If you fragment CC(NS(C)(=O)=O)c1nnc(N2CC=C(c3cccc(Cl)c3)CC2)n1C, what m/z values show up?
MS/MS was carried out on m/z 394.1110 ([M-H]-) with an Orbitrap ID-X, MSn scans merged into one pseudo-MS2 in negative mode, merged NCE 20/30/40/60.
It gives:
mid (5-30%): 40.019 78.973 93.997 217.054 230.071
high (above 30% of base peak): 55.030 63.962 77.978 78.986 104.989 120.012 394.111
